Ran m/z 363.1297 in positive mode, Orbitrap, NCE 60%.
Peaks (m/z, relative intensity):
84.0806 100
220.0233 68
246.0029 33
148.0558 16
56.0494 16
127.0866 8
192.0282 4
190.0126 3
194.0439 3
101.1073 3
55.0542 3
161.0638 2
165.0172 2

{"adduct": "[M+H]+", "formula": "C17H19FN4O2S", "fragments": "246.0029 C12H5FNO2S+; 220.0233 C11H7FNOS+; 127.0866 C6H11N2O+; 84.0806 C5H10N+; 56.0494 C3H6N+", "class": "Thiophene carboxylic acids and derivatives", "smiles": "c1(F)cccc(-c2cc(NC(N)=O)c(C(=O)NC3CCCNC3)s2)c1"}
